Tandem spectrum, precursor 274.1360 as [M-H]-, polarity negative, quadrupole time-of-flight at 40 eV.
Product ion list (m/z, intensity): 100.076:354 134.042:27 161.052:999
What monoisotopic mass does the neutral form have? 275.1434
Give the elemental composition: C15H18FN3O
Product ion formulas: 161.052 C9H6FN2-, 100.076 C5H10NO-
Detected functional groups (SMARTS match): amide, benzene ring, pyridine, aryl fluoride
Proposed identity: 3-[(7-fluoroquinolin-2-yl)amino]-N-propylpropanamide
Putative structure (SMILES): CCCNC(=O)CCNc1ccc2ccc(F)cc2n1
